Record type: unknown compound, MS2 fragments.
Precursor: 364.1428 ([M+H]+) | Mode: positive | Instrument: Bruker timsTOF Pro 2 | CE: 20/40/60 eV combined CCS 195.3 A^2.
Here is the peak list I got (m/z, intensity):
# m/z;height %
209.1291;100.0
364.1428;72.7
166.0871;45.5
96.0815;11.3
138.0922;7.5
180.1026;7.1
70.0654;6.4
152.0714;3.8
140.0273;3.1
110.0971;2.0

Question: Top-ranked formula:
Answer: C18H22ClN3O3
Question: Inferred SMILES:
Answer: O=C(CN1CCC(N2C(=O)CCCC2=O)CC1)Nc1ccc(Cl)cc1
